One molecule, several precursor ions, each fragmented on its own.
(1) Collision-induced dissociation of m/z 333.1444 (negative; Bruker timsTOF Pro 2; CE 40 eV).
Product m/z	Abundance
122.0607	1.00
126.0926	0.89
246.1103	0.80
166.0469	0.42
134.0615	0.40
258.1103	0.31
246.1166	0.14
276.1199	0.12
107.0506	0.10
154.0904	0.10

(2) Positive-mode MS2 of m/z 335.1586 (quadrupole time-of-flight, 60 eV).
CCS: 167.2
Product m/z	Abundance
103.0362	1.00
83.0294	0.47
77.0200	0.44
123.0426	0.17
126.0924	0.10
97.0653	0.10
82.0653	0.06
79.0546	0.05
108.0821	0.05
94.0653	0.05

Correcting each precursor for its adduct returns 334.1517 from 333.1444 as [M-H]-; 334.1513 from 335.1586 as [M+H]+.
{"formula": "C15H21F3N2O3", "fragments": "from the [M-H]- precursor, 276.1199 C13H17F3NO2-, 258.1103 C13H15F3NO-, 134.0615 C8H8NO-, 126.0926 C7H12NO-, 122.0607 C7H8NO-", "smiles": "CNC(=O)C12CCOCC1CN(C(=O)C1(C(F)(F)F)CCC1)C2"}
